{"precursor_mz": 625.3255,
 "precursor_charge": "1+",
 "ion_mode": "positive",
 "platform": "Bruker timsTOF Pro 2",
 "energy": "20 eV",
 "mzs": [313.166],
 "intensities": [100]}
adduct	[2M+H]+
formula	C17H20N4O2
precursor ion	C34H41N8O4+
